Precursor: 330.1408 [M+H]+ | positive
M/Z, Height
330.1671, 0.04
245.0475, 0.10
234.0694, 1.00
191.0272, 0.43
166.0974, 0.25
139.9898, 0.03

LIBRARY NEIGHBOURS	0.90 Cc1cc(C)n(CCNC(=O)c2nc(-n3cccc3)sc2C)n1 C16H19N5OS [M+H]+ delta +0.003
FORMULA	C18H17F2N3O
PRECURSOR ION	C18H18F2N3O+
SMILES	C(NC(=O)c1ccc(F)c(F)c1)c1nn(C(C)C)c2ccccc12
NAME	3,4-DIFLUORO-N-{[1-(PROPAN-2-YL)-1H-INDAZOL-3-YL]METHYL}BENZAMIDE
INSTRUMENT	Orbitrap ID-X
COLLISION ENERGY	NCE 30
